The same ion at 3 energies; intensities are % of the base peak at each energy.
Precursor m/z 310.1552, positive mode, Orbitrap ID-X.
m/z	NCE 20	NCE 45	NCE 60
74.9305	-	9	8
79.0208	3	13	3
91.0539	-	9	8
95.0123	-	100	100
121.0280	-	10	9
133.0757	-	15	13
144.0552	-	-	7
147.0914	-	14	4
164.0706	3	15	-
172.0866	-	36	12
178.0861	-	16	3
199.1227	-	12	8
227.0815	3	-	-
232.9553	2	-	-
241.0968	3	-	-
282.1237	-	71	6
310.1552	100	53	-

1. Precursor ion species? [M+H]+
2. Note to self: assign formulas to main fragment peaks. 282.1237 C16H16N3O2+; 172.0866 C10H10N3+; 164.0706 C9H10NO2+; 147.0914 C9H11N2+; 133.0757 C8H9N2+; 121.0280 C7H5O2+
3. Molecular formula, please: C18H19N3O2
4. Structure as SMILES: c1c(OCC)ccc(C=Nc2nc3ccccc3n2CC)c1O
